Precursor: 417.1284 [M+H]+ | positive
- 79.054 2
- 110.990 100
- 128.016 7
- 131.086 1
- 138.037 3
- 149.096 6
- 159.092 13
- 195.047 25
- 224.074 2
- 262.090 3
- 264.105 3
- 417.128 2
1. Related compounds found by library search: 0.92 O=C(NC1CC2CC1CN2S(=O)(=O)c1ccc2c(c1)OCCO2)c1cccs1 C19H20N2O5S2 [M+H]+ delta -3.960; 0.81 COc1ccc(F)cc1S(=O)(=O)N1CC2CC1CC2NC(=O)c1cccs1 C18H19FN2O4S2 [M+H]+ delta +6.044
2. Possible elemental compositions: C18H20ClF3N4O2 (-3.8 ppm), C21H24N2O3S2 (-4.1 ppm), C14H18F2N8O3S (+4.9 ppm); 110 CHNOPSFCl formulas within 5 ppm
3. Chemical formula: C21H24N2O3S2
4. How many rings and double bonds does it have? 11
5. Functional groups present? amide, sulfonamide, benzene ring, piperidine, pyrrolidine, thiophene
6. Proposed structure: O=C(NC1CC2CC1CN2S(=O)(=O)c1ccc2c(c1)CCCC2)c1cccs1
7. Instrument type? Orbitrap ID-X
8. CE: NCE 45%
